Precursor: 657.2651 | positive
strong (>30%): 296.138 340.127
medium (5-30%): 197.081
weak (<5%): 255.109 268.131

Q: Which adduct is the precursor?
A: [2M+Na]+
Q: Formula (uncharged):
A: C16H19N3O4
Q: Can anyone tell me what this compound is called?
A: 5-methyl-3-{2-oxo-2-[(2S)-2-(phenoxymethyl)pyrrolidin-1-yl]ethyl}-2,3-dihydro-1,3,4-oxadiazol-2-one
Q: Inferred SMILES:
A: Cc1nn(CC(=O)N2CCCC2COc2ccccc2)c(=O)o1
Q: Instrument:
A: Bruker timsTOF Pro 2
Q: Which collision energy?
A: 60 eV
Q: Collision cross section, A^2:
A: 244.8
